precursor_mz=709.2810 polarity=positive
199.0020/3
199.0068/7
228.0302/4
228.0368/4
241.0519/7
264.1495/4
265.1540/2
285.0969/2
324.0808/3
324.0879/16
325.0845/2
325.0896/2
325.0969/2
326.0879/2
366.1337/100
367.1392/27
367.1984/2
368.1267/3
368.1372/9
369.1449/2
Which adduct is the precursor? [2M+Na]+. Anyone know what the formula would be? C16H25NO5S. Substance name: propan-2-yl 5-[(2-hydroxy-3-methylbutyl)sulfamoyl]-2-methylbenzoate. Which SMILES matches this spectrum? Cc1ccc(S(=O)(=O)NCC(O)C(C)C)cc1C(=O)OC(C)C. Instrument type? Bruker timsTOF Pro 2. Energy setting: 60 eV. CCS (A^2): 267.3.
